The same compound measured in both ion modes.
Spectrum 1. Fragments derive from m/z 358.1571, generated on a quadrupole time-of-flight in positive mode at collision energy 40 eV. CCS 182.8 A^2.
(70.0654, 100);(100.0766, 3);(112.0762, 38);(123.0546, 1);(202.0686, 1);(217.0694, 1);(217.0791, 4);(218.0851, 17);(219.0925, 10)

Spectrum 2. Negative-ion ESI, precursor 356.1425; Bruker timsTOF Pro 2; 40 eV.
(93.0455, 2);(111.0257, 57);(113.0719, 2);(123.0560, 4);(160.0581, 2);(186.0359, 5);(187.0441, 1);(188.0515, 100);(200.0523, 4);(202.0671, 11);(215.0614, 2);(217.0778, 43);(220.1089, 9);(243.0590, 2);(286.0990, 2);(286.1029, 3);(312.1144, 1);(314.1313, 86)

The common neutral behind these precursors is 357.1498 from 358.1571 as [M+H]+; 357.1498 from 356.1425 as [M-H]-.
FORMULA	C19H20FN3O3
FRAGMENTS	from the [M-H]- precursor, 314.1313 C17H17FN3O2-; 217.0778 C12H10FN2O-; 202.0671 C12H9FNO-; 188.0515 C11H7FNO-; 111.0257 C6H4FO-
NAME	1-acetyl-N-{[2-(4-fluorophenoxy)pyridin-4-yl]methyl}pyrrolidine-2-carboxamide
SMILES	CC(=O)N1CCCC1C(=O)NCc1ccnc(Oc2ccc(F)cc2)c1
